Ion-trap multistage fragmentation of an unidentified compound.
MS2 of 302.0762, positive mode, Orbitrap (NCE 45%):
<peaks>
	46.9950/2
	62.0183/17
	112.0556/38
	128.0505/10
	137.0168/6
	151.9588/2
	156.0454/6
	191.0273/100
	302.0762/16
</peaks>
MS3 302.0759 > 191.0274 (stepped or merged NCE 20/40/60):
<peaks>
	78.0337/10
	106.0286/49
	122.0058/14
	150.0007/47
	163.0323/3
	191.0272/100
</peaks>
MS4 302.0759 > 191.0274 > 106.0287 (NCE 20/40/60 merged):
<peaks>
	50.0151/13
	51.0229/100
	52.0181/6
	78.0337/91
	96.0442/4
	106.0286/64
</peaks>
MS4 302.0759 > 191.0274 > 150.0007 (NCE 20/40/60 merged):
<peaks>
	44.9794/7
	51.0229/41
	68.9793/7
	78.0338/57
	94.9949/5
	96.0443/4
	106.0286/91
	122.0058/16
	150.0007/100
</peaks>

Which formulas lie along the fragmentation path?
C15H13FN3OS+ -(C6H6FN)-> C9H7N2OS+ -(C3H3NS)-> C6H4NO+
C15H13FN3OS+ -(C6H6FN)-> C9H7N2OS+ -(C2H3N)-> C7H4NOS+
ADDUCT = [M+H]+
FORMULA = C15H12FN3OS
SMILES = Cc1nc2cc(NC(=O)c3ncc(F)cc3C)ccc2s1
